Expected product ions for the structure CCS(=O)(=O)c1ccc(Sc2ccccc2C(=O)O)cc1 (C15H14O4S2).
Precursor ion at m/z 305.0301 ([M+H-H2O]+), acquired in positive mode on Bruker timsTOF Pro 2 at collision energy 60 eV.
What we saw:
184.035	100	C12H8S+
213.038	14	C13H9OS+
152.062	13
183.026	10	C12H7S+
139.055	4
Collision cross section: 158.7
